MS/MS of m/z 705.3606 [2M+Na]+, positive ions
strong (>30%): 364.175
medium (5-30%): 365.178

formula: C18H23N5O2
fragments: 364.175 C18H23N5NaO2+
instrument: Bruker timsTOF Pro 2
collision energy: 40 eV
ccs: 256.7
